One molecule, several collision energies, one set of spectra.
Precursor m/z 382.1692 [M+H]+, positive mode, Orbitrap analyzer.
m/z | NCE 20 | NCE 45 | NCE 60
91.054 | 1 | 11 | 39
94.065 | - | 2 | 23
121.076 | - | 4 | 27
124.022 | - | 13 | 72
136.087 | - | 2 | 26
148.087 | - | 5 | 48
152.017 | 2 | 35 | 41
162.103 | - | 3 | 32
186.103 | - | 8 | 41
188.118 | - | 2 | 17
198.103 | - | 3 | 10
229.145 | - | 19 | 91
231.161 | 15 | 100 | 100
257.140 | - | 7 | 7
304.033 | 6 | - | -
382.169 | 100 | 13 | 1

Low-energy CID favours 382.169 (C20H24N5OS+), whereas high-energy CID favours 231.161 (C13H19N4+).
1. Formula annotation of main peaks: 231.161 C13H19N4+; 229.145 C13H17N4+; 188.118 C11H14N3+; 186.103 C11H12N3+; 162.103 C9H12N3+; 152.017 C7H6NOS+; 148.087 C8H10N3+; 136.087 C7H10N3+
2. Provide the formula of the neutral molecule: C20H23N5OS
3. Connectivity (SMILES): c1cnccc1SCC(=O)N1CC2CN(c3ccc(C4CC4)nn3)CC2C1
